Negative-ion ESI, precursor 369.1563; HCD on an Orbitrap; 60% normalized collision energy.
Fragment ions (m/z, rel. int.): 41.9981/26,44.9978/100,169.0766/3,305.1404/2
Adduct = [M+HCOO]-
Formula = C18H20N4O2
Diagnostic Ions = 41.9981 = cyanate
Groups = amide; benzene ring
Name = rac-N-[(1R,3S)-3-carbamoylcyclopentyl]-4-(6-methylpyridazin-3-yl)benzamide
Smiles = Cc1ccc(-c2ccc(C(=O)NC3CCC(C(N)=O)C3)cc2)nn1
